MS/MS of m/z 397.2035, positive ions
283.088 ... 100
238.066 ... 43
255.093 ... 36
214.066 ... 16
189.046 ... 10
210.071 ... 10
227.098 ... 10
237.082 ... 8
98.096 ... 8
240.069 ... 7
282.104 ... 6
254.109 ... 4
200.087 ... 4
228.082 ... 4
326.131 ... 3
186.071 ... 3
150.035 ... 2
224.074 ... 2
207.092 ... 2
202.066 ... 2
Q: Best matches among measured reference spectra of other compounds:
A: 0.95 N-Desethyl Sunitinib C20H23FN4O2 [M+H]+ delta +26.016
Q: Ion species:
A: [M+H]+
Q: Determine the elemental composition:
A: C22H25FN4O2
Q: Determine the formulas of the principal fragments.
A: 283.088 C16H12FN2O2+; 255.093 C15H12FN2O+; 238.066 C15H9FNO+
Q: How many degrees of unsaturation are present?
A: 12
Q: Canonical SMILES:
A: Cc1[nH]c(C=C2C(=O)Nc3ccc(F)cc32)c(C)c1C(=O)NCCN1CCCC1
Q: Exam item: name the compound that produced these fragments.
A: Toceranib
Q: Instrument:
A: Orbitrap ID-X
Q: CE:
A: 60% (normalized)
